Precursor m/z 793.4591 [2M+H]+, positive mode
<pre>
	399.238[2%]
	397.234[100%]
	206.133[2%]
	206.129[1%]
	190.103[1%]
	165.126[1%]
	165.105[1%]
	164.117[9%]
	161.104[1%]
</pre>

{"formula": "C21H28N6O2", "smiles": "Cc1cc(N2CCCC(NC(=O)c3ccnc(N4CCC(C)C4)c3)C2=O)n(C)n1", "name": "N-[1-(1,3-dimethyl-1H-pyrazol-5-yl)-2-oxopiperidin-3-yl]-2-(3-methylpyrrolidin-1-yl)pyridine-4-carboxamide", "instrument": "Bruker timsTOF Pro 2", "collision_energy": "stepped 20/40/60 eV", "ccs": "281.7"}
